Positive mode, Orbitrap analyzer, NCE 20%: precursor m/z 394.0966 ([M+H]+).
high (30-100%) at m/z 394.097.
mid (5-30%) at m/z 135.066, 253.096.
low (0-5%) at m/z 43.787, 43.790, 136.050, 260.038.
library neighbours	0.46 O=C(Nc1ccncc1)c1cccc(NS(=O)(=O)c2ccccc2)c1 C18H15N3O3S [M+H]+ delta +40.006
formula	C19H15N5O3S
fragments	260.038 C13H10NO3S+; 135.066 C6H7N4+
rdbe	15
smiles	O=C(Nc1nc2ccncc2[nH]1)c1ccc(NS(=O)(=O)c2ccccc2)cc1
